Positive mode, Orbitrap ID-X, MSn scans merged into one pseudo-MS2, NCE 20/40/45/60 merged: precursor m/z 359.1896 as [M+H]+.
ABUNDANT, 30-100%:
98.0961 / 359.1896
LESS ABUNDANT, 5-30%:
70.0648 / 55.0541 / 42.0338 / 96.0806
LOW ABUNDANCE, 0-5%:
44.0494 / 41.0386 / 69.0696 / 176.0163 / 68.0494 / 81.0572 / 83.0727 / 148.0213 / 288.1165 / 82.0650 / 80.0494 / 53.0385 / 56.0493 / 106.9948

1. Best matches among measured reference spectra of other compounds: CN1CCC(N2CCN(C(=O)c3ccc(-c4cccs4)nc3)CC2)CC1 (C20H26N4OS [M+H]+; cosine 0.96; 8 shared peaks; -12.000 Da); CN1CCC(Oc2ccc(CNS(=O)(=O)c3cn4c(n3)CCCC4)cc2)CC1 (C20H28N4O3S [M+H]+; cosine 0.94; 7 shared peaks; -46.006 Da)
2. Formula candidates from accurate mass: C18H28ClFN2O2 (0.0 ppm), C15H31FO6S (-0.6 ppm), C19H26N4OS (-1.1 ppm), C14H29F2N2O4P (-2.7 ppm), C16H27FN4O2S (-4.3 ppm); 28 CHNOPSFCl formulas within 5 ppm
3. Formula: C19H26N4OS
4. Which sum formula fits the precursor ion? C19H27N4OS+
5. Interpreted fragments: 98.0961 C6H12N+, 96.0806 C6H10N+, 70.0648 C4H8N+, 55.0541 C4H7+, 44.0494 C2H6N+, 42.0338 C2H4N+, 41.0386 C3H5+
6. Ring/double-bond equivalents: 9
7. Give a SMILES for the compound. Cc1nc2ccc(C(=O)NC3CCN(C4CCN(C)CC4)C3)cc2s1
